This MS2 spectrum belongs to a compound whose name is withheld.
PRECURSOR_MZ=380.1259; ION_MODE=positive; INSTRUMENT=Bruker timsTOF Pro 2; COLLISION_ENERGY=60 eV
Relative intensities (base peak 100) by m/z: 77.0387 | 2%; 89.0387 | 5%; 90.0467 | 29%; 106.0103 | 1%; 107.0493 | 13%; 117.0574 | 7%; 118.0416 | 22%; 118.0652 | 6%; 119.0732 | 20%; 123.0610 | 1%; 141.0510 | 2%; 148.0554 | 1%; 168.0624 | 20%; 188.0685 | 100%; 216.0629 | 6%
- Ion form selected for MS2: [M+H]+
- Monoisotopic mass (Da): 379.1177
- Best-matching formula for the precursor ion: C15H21F3N3O3S+
- Major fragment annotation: 188.0685 C9H9F3N+; 168.0624 C9H8F2N+; 119.0732 C8H9N+; 117.0574 C8H7N+; 107.0493 C7H7O+
- Interpret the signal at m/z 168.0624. C9H8F2N+
- Neutral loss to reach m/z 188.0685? C6H12N2O3S
- Which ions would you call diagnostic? 77.0387 = phenyl
- What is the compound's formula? C15H20F3N3O3S
- Double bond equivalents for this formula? 6
- Which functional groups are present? amide; sulfonamide; benzene ring; trifluoromethyl
- Proposed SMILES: CN(C)S(=O)(=O)N(Cc1ccc(C(=O)NCC(F)(F)F)cc1)C1CC1
- What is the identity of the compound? 4-{[cyclopropyl(dimethylsulfamoyl)amino]methyl}-N-(2,2,2-trifluoroethyl)benzamide
